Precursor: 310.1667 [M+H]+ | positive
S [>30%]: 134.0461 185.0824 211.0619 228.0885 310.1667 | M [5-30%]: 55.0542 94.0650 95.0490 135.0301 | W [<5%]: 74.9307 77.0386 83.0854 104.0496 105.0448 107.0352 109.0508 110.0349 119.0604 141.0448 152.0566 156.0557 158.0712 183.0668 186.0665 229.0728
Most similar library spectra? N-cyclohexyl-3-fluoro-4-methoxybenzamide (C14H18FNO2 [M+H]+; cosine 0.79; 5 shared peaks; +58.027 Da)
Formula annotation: C17H19N5O
Determine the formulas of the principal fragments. 228.0885 C11H10N5O+; 211.0619 C11H7N4O+; 185.0824 C10H9N4+; 134.0461 C5H4N5+; 55.0542 C4H7+
Which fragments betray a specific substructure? 77.0386 = phenyl
Identify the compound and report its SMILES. c1ccc(Oc2nc(NC3CCCCC3)c3[nH]cnc3n2)cc1
MS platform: Orbitrap ID-X
Which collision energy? stepped or merged NCE 20/45/60
